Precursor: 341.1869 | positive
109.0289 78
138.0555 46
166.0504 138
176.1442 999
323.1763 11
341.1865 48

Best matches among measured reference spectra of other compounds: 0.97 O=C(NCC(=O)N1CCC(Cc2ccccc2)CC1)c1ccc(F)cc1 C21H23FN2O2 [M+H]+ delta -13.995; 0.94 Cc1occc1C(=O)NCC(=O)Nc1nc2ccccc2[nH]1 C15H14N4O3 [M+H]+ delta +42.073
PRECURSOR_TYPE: [M+H]+
Possible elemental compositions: C20H24N2O3 (+2.7 ppm), C16H28F3O2P (+5.1 ppm), C20H24F4 (-5.3 ppm); 42 CHNOPSFCl formulas within 10 ppm
Identify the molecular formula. C20H24N2O3
Calculated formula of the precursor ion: C20H25N2O3+
MS2 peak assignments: 176.1442 C12H18N+, 166.0504 C8H8NO3+, 109.0289 C6H5O2+
Output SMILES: Cc1occc1C(=O)NCC(=O)N1CCCC(c2ccccc2)CC1
MS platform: Bruker timsTOF Pro 2
Which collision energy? 20 eV
